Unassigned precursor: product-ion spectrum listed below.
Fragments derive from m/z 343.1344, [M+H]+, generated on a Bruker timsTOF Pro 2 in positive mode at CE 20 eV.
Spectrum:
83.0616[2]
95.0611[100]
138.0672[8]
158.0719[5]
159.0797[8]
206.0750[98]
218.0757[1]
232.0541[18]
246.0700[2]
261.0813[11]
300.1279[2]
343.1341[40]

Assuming [M+H]+, subtracting the adduct gives 343.1344 - 1.0073 = 342.1271 Da for the neutral.
Mass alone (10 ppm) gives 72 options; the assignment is C16H18N6OS, error +2.5 ppm, RDBE 11.
Fragment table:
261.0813 C12H13N4OS+, loss of C4H6N2
232.0541 C11H10N3OS+, loss of C5H9N3
206.0750 C10H12N3S+, loss of C6H7N3O
158.0719 C9H8N3+, loss of C7H11N3OS
138.0672 C6H8N3O+, loss of C10H11N3S
95.0611 C5H7N2+, loss of C11H12N4OS
Substructures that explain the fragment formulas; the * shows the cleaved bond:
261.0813 *CNC(=O)Nc1c(SC)cnn1-c1ccccc1
232.0541 *C(=O)Nc1c(SC)cnn1-c1ccccc1
206.0750 *Nc1c(SC)cnn1-c1ccccc1
158.0719 *Nc1c(*)cnn1-c1ccccc1
Best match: 1-[(1-methyl-1H-pyrazol-5-yl)methyl]-3-[4-(methylsulfanyl)-1-phenyl-1H-pyrazol-5-yl]urea (C16H18N6OS), SMILES CSc1cnn(-c2ccccc2)c1NC(=O)NCc1ccnn1C
